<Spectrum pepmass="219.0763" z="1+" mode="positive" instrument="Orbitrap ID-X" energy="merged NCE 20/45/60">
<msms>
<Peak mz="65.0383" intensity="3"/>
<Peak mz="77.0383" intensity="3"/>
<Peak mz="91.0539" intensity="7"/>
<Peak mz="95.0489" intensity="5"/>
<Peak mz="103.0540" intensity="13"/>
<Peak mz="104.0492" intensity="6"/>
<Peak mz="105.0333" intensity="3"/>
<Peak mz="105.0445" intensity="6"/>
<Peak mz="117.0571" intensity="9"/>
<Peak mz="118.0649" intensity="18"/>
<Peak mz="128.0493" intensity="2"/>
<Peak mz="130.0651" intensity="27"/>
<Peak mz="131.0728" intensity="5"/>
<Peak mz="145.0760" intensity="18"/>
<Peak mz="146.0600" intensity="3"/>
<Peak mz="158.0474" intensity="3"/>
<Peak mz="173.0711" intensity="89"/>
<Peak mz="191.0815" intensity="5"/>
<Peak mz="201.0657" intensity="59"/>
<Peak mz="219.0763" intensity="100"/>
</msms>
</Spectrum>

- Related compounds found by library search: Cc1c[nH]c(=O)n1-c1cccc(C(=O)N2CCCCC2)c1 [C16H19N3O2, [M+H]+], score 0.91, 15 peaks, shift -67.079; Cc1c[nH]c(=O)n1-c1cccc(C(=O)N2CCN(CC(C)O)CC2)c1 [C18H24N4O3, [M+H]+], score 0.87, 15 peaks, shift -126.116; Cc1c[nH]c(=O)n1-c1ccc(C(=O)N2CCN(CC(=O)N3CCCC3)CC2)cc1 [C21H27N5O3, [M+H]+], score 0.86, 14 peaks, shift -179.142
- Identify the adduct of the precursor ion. [M+H]+
- Formula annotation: C11H10N2O3
- Report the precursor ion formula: C11H11N2O3+
- Annotated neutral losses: H2O (water) to 201.0657; CO (carbon monoxide) to 191.0815; CH2O2 (formic acid (or H2O + CO)) to 173.0711
- Ring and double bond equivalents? 8
- Notes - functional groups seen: carboxylic acid, benzene ring, imidazole
- Enter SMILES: Cc1c[nH]c(=O)n1-c1cccc(C(=O)O)c1
